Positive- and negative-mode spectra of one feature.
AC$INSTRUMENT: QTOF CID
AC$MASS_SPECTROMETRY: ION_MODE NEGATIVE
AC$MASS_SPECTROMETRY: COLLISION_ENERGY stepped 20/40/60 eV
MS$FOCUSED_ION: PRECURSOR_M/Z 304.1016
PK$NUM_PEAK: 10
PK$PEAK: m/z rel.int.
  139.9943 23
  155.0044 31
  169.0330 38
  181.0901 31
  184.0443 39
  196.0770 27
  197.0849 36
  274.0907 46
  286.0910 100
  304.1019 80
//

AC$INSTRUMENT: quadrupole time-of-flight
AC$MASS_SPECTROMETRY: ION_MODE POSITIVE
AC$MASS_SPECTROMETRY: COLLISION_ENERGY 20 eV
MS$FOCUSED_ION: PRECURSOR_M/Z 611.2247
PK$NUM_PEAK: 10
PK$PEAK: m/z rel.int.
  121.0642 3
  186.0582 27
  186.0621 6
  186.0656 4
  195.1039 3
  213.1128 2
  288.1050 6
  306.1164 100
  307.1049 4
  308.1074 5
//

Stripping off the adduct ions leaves 305.1089 from 304.1016 as [M-H]-, 305.1087 from 611.2247 as [2M+H]+.
{"formula": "C16H19NO3S", "fragments": "from the [2M+H]+ precursor, 306.1164 C16H20NO3S+, 288.1050 C16H18NO2S+, 186.0582 C8H12NO2S+, 121.0642 C8H9O+", "smiles": "CCS(=O)(=O)c1ccc(NCc2ccccc2CO)cc1"}
